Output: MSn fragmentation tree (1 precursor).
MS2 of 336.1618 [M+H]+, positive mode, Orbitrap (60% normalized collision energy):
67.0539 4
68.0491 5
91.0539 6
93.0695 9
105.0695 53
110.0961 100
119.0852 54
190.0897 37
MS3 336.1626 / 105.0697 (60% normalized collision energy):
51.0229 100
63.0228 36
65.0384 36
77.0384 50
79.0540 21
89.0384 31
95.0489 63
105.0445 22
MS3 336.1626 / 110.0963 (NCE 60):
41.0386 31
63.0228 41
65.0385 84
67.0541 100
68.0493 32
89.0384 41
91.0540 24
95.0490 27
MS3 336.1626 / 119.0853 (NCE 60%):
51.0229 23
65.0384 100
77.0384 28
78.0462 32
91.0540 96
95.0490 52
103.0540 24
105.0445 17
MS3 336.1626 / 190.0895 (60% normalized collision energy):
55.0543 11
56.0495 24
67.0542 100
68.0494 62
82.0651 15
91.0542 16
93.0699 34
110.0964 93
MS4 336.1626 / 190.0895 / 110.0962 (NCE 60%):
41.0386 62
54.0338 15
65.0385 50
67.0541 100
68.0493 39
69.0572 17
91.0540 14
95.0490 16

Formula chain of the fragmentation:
C18H26NO3S+, minus C10H17NO3S gives C8H9+
C18H26NO3S+, minus C11H14O3S gives C7H12N+
C18H26NO3S+, minus C9H15NO3S gives C9H11+
C18H26NO3S+, minus C10H10O gives C8H16NO2S+, minus CH4O2S gives C7H12N+
Formula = C18H25NO3S
Smiles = C(=O)(CCc1ccccc1C)N1C2CCC1CC(S(C)(=O)=O)C2
